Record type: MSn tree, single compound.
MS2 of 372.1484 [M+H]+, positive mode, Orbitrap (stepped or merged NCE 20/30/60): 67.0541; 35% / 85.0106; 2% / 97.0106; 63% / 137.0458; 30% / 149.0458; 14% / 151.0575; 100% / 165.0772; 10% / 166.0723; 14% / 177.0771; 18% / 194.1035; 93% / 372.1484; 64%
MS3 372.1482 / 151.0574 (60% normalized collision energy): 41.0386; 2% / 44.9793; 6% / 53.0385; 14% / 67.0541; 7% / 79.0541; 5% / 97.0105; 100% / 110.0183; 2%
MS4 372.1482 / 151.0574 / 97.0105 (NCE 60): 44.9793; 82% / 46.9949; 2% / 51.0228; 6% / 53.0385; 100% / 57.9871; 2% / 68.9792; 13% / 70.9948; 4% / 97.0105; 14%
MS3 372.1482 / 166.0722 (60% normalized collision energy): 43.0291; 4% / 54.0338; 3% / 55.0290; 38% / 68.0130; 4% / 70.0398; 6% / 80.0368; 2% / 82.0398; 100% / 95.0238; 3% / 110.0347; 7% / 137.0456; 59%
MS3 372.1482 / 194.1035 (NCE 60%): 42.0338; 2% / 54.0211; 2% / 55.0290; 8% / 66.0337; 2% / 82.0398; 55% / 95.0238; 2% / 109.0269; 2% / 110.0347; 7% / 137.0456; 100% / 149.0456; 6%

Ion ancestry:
C18H22N5O2S+, minus C9H11N5O2 gives C9H11S+, minus C4H6 gives C5H5S+
C18H22N5O2S+, minus C12H14OS gives C6H8N5O+
C18H22N5O2S+, minus C10H10OS gives C8H12N5O+
{"formula": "C18H21N5O2S", "smiles": "CCOc1nccn2c(CNC(=O)C3(c4cccs4)CCCC3)nnc12"}
